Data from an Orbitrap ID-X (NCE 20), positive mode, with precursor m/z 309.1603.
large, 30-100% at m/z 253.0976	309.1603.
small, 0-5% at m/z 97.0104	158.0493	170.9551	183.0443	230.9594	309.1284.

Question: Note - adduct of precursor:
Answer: [M+H]+
Question: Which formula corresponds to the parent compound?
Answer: C12H20N8S
Question: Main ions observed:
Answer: 253.0976 C8H13N8S+
Question: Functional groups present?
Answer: thioether
Question: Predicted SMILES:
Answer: CCNc1nc(NC(C)(C)C)nc(-n2cnc(SC)n2)n1
Question: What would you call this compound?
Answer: N2-TERT-BUTYL-N4-ETHYL-6-[3-(METHYLSULFANYL)-1H-1,2,4-TRIAZOL-1-YL]-1,3,5-TRIAZINE-2,4-DIAMINE
